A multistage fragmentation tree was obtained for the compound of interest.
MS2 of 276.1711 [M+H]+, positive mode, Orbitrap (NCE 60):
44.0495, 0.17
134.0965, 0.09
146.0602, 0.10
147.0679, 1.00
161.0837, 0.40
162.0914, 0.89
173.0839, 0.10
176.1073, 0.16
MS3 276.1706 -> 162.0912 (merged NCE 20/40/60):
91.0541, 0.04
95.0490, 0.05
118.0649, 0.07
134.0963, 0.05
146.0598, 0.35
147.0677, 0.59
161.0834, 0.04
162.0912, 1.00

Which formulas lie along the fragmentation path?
C15H22N3O2+ -(C5H10N2O)-> C10H12NO+
formula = C15H21N3O2
smiles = CNC(=O)Oc1ccc2c(c1)C1(C)CCN(C)C1N2C
name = physostigmine
main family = Streptomycetaceae
